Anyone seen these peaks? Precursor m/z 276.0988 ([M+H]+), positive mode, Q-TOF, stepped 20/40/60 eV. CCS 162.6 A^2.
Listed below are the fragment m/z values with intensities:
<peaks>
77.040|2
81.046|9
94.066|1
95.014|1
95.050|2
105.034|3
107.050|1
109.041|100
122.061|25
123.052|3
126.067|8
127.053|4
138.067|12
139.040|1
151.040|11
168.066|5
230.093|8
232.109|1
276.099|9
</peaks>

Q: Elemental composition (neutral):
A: C13H13N3O4
Q: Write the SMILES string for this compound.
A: C(=O)(c1cnc(C)[nH]1)N1CCc2occc2C1C(=O)O
